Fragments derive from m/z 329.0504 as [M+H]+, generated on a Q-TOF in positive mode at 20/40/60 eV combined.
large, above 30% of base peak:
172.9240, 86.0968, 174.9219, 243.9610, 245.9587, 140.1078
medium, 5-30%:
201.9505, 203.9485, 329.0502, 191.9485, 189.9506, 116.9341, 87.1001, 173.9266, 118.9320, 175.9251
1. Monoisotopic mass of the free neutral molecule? 328.0423
2. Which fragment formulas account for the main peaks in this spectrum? 243.9610 C8H7BrNO3+; 172.9240 C5H2BrO2+; 86.0968 C5H12N+
3. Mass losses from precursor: C5H11N (piperidine) to 243.9610
4. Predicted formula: C13H17BrN2O3
5. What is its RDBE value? 6
6. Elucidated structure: O=C(NCCC(=O)N1CCCCC1)c1ccc(Br)o1
